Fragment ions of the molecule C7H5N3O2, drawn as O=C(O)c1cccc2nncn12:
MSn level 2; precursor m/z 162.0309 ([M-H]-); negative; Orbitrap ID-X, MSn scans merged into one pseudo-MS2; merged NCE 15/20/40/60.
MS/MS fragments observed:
118.041	100 "C6H4N3-"
91.030	18
89.027	5
88.019	4
63.024	5
50.003	25
41.014	6
40.019	6
